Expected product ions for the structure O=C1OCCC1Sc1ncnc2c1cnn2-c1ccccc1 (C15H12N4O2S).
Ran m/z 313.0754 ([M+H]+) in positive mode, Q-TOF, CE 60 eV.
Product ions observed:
'77.0389' '38' = C6H5+
'89.0387' '22'
'102.0344' '17'
'114.0354' '13'
'116.0501' '77'
'129.0454' '15'
'141.0456' '96'
'143.0594' '16'
'168.0564' '100'
'185.0175' '36'
'195.0670' '32' = C11H7N4+
'200.0280' '56'
'202.0433' '11'
'221.0829' '12'
'227.0392' '98' = C11H7N4S+
'229.0537' '14' = C11H9N4S+
